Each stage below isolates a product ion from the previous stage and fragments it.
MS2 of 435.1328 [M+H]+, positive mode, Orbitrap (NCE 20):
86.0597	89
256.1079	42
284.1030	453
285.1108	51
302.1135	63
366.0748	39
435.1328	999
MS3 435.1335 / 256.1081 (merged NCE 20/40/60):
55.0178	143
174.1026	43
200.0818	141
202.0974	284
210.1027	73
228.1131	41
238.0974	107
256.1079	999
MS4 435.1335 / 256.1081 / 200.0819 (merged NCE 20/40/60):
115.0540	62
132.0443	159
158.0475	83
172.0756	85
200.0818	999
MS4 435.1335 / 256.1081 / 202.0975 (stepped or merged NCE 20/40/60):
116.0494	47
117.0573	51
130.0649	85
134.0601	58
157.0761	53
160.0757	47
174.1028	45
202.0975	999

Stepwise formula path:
C19H23N4O6S+, minus C5H9NO4S gives C14H14N3O2+, minus C3H4O gives C11H10N3O+
C19H23N4O6S+, minus C5H9NO4S gives C14H14N3O2+, minus C3H2O gives C11H12N3O+
{"formula": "C19H22N4O6S", "name": "3-[4-METHOXY-3-(MORPHOLINE-4-SULFONYL)PHENYL]-2-METHYL-4H,5H,6H,7H,8H-PYRAZOLO[1,5-A][1,3]DIAZEPINE-5,8-DIONE", "smiles": "COc1ccc(-c2c(C)nn3c2NC(=O)CCC3=O)cc1S(=O)(=O)N1CCOCC1"}
